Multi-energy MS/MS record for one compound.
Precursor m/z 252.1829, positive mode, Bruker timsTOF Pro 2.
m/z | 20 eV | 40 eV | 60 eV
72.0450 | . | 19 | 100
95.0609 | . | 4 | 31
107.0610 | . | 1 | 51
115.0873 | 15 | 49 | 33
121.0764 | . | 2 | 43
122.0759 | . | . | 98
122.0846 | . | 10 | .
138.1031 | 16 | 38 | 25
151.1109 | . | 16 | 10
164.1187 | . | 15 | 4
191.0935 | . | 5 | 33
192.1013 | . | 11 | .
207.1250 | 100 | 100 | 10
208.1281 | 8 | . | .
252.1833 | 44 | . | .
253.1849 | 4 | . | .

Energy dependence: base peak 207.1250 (C10H15N4O+) at low CE -> 72.0450 (C3H6NO+) at high CE.
ADDUCT	[M+H]+
FRAGMENTS	207.1250 C10H15N4O+; 192.1013 C9H12N4O+; 191.0935 C9H11N4O+; 164.1187 C9H14N3+; 138.1031 C7H12N3+; 122.0846 C7H10N2+; 121.0764 C7H9N2+; 115.0873 C5H11N2O+
FORMULA	C12H21N5O
SMILES	CC(C)c1nccc(NCCNC(=O)N(C)C)n1
